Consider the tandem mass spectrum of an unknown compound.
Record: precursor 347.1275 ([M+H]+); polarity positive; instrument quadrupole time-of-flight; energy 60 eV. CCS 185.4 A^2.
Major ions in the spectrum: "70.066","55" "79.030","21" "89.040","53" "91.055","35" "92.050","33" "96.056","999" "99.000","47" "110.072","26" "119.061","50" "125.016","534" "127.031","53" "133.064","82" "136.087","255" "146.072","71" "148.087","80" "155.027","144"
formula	C17H19ClN4O2
name	2-(2-chloro-6-methoxyphenyl)-N-[6-(pyrrolidin-2-yl)pyridazin-3-yl]acetamide
smiles	COc1cccc(Cl)c1CC(=O)Nc1ccc(C2CCCN2)nn1
